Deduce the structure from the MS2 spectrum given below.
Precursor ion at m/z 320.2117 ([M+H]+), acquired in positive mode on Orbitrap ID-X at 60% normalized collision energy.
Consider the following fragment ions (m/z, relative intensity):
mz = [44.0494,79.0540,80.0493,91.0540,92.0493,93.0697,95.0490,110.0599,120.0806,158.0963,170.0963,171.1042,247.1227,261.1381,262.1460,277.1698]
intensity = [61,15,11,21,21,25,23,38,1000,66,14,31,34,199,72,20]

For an [M+H]+ ion, the uncharged species has mass 320.2117 - 1.0073 = 319.2044 Da.
Entry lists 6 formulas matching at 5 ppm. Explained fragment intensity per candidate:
C11H23F2N9 -0.1 ppm, 92%
C13H29N5O2S +0.7 ppm, 27%
C13H26F5N3 -0.8 ppm, 23%
C21H25N3 -1.3 ppm, 96%
C18H26FN3O -4.9 ppm, 80%
Consensus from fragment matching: C21H25N3 (-1.3 ppm error, RDBE 11).
Peak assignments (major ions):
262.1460 C18H18N2+, loss of C3H8N
261.1381 C18H17N2+, loss of C3H9N
247.1227 C17H15N2+, loss of C4H11N
171.1042 C12H13N+, loss of C9H13N2
158.0963 C11H12N+, loss of C10H14N2
120.0806 C8H10N+, loss of C13H16N2
44.0494 C2H6N+, loss of C19H20N2
Substructures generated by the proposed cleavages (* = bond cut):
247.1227 *c1c(*)n(CCc2ccc(C)nc2)c2ccc(C)cc12
120.0806 *CCc1ccc(C)nc1
The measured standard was Dimebolin (C21H25N3), SMILES Cc1ccc2c(c1)c1c(n2CCc2ccc(C)nc2)CCN(C)C1.
What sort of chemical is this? Organoheterocyclic compounds > Indoles and derivatives > N-alkylindoles
